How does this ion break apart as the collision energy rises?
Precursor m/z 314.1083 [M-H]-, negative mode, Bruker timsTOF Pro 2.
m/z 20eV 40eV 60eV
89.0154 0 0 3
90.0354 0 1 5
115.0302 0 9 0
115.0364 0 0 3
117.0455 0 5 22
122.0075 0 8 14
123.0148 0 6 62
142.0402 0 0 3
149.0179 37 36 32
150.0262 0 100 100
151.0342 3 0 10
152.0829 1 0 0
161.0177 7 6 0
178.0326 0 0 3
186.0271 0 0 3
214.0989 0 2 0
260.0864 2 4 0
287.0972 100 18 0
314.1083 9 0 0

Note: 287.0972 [C14H15N4OS-] is the top peak at low CE, replaced by 150.0262 [C7H6N2S-] once the energy is high.
{"fragments": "287.0972 C14H15N4OS-, 151.0342 C7H7N2S-, 150.0262 C7H6N2S-, 149.0179 C7H5N2S-, 123.0148 C6H5NS-, 122.0075 C6H4NS-, 117.0455 C7H5N2-", "formula": "C15H17N5OS", "smiles": "c1(C)[nH]nc(C)c1CC(=O)N1CCc2c(sc(N)c2C#N)C1"}
